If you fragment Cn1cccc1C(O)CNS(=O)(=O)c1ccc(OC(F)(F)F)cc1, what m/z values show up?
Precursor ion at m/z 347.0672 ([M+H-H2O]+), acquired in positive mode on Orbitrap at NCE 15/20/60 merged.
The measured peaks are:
productMz: 347.0668 | y: 6
productMz: 122.0834 | y: 100
productMz: 121.0756 | y: 12
productMz: 107.0600 | y: 6
productMz: 106.0647 | y: 6
productMz: 94.0648 | y: 15
productMz: 81.0569 | y: 4
productMz: 80.0491 | y: 20
